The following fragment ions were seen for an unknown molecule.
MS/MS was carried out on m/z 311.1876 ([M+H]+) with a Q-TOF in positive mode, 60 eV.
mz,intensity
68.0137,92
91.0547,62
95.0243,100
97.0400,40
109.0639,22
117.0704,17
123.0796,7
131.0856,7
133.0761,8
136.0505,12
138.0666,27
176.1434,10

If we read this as [M+H]+, the neutral should be 311.1876 - 1.0073 = 310.1803 Da.
How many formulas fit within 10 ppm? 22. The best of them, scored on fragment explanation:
C15H23FN4O2 -0.6 ppm, 100%
C16H27N2O2P -2.2 ppm, 97%
C18H22N4O +3.1 ppm, 100%
C15H26N4OS -7.8 ppm, 100%
Tied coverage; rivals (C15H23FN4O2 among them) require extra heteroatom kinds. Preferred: C18H22N4O, +3.1 ppm, RDBE 10.
Subformula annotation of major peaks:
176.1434 C12H18N+, loss of C6H5N3O
138.0666 C6H8N3O+, loss of C12H15N
136.0505 C6H6N3O+, loss of C12H17N
131.0856 C10H11+, loss of C8H12N4O
117.0704 C9H9+, loss of C9H14N4O
109.0639 C7H9O+, loss of C11H14N4
91.0547 C7H7+, loss of C11H16N4O; benzyl/tropylium
68.0137 C3H2NO+, loss of C15H21N3
Fragment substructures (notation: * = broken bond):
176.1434 *N1CCC(Cc2ccccc2)CC1
138.0666 *C(=O)c1cnc(C)nc1N
136.0505 *C(=O)c1cnc(C)nc1N
91.0547 *Cc1ccccc1
It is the C18H22N4O compound drawn as Cc1ncc(C(=O)N2CCC(Cc3ccccc3)CC2)c(N)n1.
